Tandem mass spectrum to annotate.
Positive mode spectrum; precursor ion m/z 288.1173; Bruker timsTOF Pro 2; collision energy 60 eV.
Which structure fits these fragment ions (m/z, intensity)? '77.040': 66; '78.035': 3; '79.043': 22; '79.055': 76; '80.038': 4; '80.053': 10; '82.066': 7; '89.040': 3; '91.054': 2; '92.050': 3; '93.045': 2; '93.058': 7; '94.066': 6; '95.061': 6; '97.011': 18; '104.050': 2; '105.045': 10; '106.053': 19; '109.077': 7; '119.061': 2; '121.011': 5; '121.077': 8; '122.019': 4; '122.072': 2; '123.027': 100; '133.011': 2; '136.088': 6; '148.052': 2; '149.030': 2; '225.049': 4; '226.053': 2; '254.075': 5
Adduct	[M+H]+
Formula	C15H17N3OS
Smiles	CN(C)c1ccc(NC(=O)c2sccc2C2CC2)nc1
Name	3-cyclopropyl-N-[5-(dimethylamino)pyridin-2-yl]thiophene-2-carboxamide
